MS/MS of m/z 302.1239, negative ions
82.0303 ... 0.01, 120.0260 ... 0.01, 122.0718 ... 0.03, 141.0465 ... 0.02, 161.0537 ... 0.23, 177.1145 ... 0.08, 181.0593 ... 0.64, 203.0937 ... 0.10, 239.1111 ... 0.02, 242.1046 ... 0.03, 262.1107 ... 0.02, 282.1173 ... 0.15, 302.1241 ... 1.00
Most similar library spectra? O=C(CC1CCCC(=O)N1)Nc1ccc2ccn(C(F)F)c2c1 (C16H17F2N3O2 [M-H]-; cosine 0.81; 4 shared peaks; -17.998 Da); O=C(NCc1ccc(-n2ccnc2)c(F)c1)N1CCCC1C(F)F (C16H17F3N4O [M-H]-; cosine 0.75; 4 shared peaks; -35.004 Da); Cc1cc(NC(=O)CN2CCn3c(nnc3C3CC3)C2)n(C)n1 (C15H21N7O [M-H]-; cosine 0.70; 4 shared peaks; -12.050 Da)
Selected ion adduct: [M-H]-
Which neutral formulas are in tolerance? C11H23F2NO4S (-1.3 ppm), C12H16F3N5O (+1.6 ppm), C8H23Cl2N7O (-9.7 ppm), C14H19F2NO4 (+9.8 ppm); 30 CHNOPSFCl formulas within 10 ppm
Predicted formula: C12H16F3N5O
Product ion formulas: 282.1173 C12H14F2N5O-, 203.0937 C10H11N4O-, 181.0593 C6H8F3N2O-, 177.1145 C9H13N4-, 161.0537 C6H7F2N2O-
Note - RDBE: 6
Resolved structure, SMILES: O=C(CN1CCn2c(nnc2C2CC2)C1)NCC(F)(F)F
MS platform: Bruker timsTOF Pro 2
CE: 20 eV
CCS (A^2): 170.3
